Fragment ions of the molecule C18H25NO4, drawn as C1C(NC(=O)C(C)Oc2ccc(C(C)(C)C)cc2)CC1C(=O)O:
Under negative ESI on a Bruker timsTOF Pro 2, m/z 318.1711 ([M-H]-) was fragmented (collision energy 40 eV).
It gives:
114.0563 ... 5 / 134.0733 ... 3 / 148.1132 ... 23 / 149.0972 ... 100 / 174.1287 ... 6 / 202.1598 ... 9 / 220.1343 ... 5
Collision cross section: 182.8
